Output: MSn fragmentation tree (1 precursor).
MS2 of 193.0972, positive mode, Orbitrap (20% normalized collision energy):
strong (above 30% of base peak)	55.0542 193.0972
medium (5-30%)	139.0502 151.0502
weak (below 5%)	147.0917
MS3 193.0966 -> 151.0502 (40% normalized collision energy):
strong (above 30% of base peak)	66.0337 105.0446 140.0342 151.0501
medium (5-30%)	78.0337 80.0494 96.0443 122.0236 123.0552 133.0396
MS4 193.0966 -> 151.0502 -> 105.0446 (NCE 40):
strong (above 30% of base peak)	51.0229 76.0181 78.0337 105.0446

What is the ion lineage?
C10H13N2O2+ -(C3H6)-> C7H7N2O2+ -(CH2O2)-> C6H5N2+
Ionized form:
[M+H]+
What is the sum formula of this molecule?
C10H12N2O2
SMILES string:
O=C(O)c1ccnc(NC2CCC2)c1
